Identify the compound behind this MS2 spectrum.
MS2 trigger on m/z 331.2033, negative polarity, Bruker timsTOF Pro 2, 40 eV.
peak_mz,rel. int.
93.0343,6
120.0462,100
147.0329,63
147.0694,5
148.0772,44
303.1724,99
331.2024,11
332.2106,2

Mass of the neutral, [M-H]- basis: 331.2033 + 1.0073 = 332.2106 Da
Considering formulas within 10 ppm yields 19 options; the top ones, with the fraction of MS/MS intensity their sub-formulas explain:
C12H28N8OS -0.3 ppm, 78%
C19H28N2O3 +1.8 ppm, 97%
C12H25FN8O2 +6.4 ppm, 68%
C14H26F2N6O -9.1 ppm, 48%
C15H24N8O +9.8 ppm, 47%
Best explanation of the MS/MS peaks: C19H28N2O3 (+1.8 ppm, RDBE 7).
Major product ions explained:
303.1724 C17H23N2O3-, loss of ethylene (C2H4)
148.0772 C9H10NO-, loss of C10H17NO2
147.0694 C9H9NO-, loss of C10H18NO2
147.0329 C8H5NO2-, loss of C11H22NO
120.0462 C7H6NO-, loss of C12H21NO2
93.0343 C6H5O-, loss of C13H22N2O2
Which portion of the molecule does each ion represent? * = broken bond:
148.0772 *Nc1ccc2c(c1)CCCO2
147.0694 *Nc1ccc2c(c1)CCCO2
Annotated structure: N-(3,4-dihydro-2H-1-benzopyran-6-yl)-3-methyl-2-[(oxan-4-yl)amino]butanamide (C19H28N2O3), CC(C)C(NC1CCOCC1)C(=O)Nc1ccc2c(c1)CCCO2
